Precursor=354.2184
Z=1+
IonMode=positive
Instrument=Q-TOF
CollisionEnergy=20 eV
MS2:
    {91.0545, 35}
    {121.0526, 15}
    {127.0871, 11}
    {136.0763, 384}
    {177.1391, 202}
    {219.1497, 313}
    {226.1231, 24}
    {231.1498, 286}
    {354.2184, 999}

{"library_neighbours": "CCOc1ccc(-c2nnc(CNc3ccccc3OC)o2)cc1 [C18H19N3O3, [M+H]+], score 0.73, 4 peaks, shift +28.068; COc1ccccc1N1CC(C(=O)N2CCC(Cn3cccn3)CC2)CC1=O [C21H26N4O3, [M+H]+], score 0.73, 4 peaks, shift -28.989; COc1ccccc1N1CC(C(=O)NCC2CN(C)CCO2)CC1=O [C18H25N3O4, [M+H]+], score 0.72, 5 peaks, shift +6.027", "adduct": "[M+H]+", "candidate_formulas": "C21H27N3O2 (+2.3 ppm), C13H31N5O4S (+4.1 ppm), C17H33ClFNO3 (-6.2 ppm), C10H27N9O5 (-6.8 ppm), C14H32FN5S2 (+7.9 ppm); 31 CHNOPSFCl formulas within 10 ppm", "formula": "C21H27N3O2", "precursor_ion": "C21H28N3O2+", "fragments": "231.1498 C14H19N2O+; 219.1497 C13H19N2O+; 177.1391 C11H17N2+; 136.0763 C8H10NO+; 91.0545 C7H7+", "diagnostic_ions": "91.0545 = benzyl/tropylium", "rdbe": "10", "smiles": "COc1ccccc1NCCC(=O)N1CCN(Cc2ccccc2)CC1"}
